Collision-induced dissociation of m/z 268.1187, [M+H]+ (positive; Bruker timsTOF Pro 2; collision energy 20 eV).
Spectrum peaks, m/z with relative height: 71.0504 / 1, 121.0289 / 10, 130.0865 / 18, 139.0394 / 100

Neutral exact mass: 267.1107. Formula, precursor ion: C13H18NO5+. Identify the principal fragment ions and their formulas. 139.0394 C7H7O3+, 130.0865 C6H12NO2+, 121.0289 C7H5O2+. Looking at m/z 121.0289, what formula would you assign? C7H5O2+. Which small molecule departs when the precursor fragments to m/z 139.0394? C6H11NO2. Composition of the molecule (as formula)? C13H17NO5. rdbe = 6. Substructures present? carboxylic acid, amide, furan. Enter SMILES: Cc1oc(CN(C)C(=O)C2CCCO2)cc1C(=O)O.
